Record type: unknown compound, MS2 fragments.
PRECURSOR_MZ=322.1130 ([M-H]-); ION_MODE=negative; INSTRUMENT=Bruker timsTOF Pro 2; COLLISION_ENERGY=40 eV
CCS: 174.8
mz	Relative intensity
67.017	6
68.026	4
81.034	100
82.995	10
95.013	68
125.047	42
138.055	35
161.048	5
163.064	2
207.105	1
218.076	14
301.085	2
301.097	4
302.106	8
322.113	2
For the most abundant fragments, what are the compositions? 138.055 C5H6N4O-, 125.047 C4H5N4O-, 95.013 C3HN3O-, 82.995 C4H3S-, 81.034 C5H5O-. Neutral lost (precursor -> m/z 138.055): C9H11FNS. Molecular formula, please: C14H18FN5OS. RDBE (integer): 8. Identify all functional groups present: amide, tertiary amine, pyrrolidine, thiophene. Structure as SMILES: CN(CC1CC(F)CN1Cc1cccs1)C(=O)c1nc[nH]n1.
